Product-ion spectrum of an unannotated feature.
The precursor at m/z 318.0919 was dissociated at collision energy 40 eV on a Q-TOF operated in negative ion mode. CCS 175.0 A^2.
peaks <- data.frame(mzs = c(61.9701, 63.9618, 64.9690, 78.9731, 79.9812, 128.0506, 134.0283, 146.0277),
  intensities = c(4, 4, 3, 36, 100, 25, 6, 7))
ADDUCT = [M-H]-
FORMULA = C15H17N3O3S
SMILES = NS(=O)(=O)CC1CCN(C(=O)c2cncc3ccccc23)C1
